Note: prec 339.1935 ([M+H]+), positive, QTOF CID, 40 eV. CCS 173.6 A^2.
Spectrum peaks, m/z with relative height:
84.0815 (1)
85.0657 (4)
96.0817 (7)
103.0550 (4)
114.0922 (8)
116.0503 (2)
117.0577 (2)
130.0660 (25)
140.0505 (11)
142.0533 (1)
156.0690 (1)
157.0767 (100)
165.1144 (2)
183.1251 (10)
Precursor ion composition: C18H23N6O+. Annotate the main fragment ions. 183.1251 C8H15N4O+, 157.0767 C10H9N2+, 140.0505 C10H6N+, 114.0922 C6H12NO+, 96.0817 C6H10N+. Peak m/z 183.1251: C8H15N4O+. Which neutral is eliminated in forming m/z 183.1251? C10H8N2. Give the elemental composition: C18H22N6O. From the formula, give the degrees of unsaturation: 11. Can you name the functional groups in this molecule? alcohol; tertiary amine; benzene ring; piperidine; pyrazole. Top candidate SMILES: OC1(Cn2ccnn2)CCCN(Cc2c[nH]nc2-c2ccccc2)C1. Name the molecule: 1-[(3-phenyl-1H-pyrazol-4-yl)methyl]-3-[(1H-1,2,3-triazol-1-yl)methyl]piperidin-3-ol.
